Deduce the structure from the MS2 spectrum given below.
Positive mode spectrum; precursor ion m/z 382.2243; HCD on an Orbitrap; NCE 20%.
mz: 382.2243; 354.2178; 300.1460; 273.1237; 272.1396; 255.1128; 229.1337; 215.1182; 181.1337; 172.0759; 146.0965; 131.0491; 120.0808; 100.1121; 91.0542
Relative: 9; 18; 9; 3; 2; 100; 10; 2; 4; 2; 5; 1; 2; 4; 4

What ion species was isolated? [M+H]+
Best-fit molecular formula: C21H27N5O2
Which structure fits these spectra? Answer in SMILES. O=C(NC1CCCCC1)c1cn(CC2CC(=O)N(Cc3ccccc3)C2)nn1
